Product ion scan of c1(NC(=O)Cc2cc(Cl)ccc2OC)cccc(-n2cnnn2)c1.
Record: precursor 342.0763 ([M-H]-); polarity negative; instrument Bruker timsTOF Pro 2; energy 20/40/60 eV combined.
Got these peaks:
115.0305  5
131.0493  29
132.0568  29
140.0040  62
155.0270  21
158.0362  100
166.9909  4
282.0443  16
310.0511  6
314.0712  16
342.0767  46
CCS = 180.8
